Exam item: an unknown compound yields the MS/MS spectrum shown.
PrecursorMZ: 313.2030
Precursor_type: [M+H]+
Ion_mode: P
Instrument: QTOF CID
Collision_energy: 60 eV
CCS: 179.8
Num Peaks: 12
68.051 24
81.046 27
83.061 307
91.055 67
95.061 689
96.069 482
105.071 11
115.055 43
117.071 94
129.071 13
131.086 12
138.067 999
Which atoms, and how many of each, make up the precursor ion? C18H25N4O+. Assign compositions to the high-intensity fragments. 138.067 C6H8N3O+; 117.071 C9H9+; 96.069 C5H8N2+; 95.061 C5H7N2+; 83.061 C4H7N2+. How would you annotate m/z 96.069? C5H8N2+. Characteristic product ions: 91.055 = benzyl/tropylium. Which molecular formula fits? C18H24N4O. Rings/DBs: 9. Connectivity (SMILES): Cn1cncc1CNC(=O)N1CC(C)(C)CC1c1ccccc1.
